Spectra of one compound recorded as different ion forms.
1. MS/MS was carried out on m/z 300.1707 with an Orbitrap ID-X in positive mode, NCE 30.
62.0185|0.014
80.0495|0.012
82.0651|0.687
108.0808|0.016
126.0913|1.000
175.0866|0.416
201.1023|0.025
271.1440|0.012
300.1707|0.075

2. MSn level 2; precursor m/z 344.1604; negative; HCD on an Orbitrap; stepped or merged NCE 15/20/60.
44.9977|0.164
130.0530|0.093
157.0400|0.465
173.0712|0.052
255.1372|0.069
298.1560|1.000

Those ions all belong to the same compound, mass 299.1634 from 300.1707 as [M+H]+; 299.1622 from 344.1604 as [M+HCOO]-.
Best-fit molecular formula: C17H21N3O2
What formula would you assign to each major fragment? from the [M+HCOO]- precursor, 298.1560 C17H20N3O2-; 173.0712 C10H9N2O-; 157.0400 C9H5N2O-; 130.0530 C8H6N2-
Connectivity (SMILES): c1cc(NC(=O)CCC2CCNC2)ccc1-c1cnc(C)o1
